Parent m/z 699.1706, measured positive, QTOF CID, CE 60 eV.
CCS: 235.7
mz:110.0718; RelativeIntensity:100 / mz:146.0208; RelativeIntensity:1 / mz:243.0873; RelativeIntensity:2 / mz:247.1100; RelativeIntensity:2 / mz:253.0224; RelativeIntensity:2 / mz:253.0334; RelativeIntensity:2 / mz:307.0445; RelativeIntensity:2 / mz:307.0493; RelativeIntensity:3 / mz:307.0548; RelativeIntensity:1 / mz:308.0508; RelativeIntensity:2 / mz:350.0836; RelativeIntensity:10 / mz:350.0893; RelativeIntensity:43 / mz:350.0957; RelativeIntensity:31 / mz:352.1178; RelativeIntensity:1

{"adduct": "[2M+H]+", "formula": "C12H14F3N5O2S", "precursor_ion": "C24H29F6N10O4S2+", "groups": "sulfonamide, pyridine, trifluoromethyl", "smiles": "Cc1nnc(CN(C)S(=O)(=O)c2ccc(C(F)(F)F)nc2)n1C"}
